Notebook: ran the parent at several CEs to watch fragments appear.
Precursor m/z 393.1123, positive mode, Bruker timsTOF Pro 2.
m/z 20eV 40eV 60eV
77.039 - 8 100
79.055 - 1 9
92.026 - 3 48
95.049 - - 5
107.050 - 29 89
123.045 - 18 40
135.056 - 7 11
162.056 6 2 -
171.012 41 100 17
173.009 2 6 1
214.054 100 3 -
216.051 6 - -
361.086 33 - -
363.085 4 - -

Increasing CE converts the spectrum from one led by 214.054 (C9H12NO3S+) to one led by 77.039 (C6H5+).
Which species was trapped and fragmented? [M+H]+. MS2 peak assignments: 361.086 C17H17N2O5S+; 214.054 C9H12NO3S+; 171.012 C7H7O3S+; 123.045 C7H7O2+; 107.050 C7H7O+; 92.026 C6H4O+; 77.039 C6H5+. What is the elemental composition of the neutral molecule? C18H20N2O6S. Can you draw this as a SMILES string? c1(OC)ccc(S(=O)(=O)N(C)CC(=O)Nc2ccccc2C(=O)OC)cc1. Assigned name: methyl 2-[2-(N-methyl-4-methoxybenzenesulfonamido)acetamido]benzoate.
